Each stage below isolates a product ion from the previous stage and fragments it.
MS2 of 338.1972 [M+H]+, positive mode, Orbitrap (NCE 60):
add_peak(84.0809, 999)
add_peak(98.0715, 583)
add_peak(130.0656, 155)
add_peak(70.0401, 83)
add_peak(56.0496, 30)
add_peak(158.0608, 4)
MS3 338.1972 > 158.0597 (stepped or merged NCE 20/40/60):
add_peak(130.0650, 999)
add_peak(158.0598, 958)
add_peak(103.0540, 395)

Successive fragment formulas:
C19H24N5O+ -(C9H16N4)-> C10H8NO+
formula	C19H23N5O
smiles	CCn1cnnc1C1CCCCN1C(=O)Cc1c[nH]c2ccccc12
name	1-[2-(4-ETHYL-4H-1,2,4-TRIAZOL-3-YL)PIPERIDIN-1-YL]-2-(1H-INDOL-3-YL)ETHAN-1-ONE
